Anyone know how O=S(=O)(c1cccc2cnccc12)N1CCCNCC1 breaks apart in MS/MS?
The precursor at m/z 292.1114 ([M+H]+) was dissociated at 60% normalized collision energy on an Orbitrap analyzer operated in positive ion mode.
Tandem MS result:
M/Z       I(rel)    Ion
-----------------------------
156.0558  9
146.0602  21
144.0445  2
130.0652  4         C9H8N+
129.0573  10        C9H7N+
128.0495  5         C9H6N+
99.0915   100       C5H11N2+
85.0758   17        C4H9N2+
71.0601   3         C3H7N2+
70.0649   37        C4H8N+
69.0571   13        C4H7N+
68.0493   36        C4H6N+
58.0649   24        C3H8N+
57.0571   9         C3H7N+
56.0493   9         C3H6N+
44.0494   18        C2H6N+
42.0338   3         C2H4N+
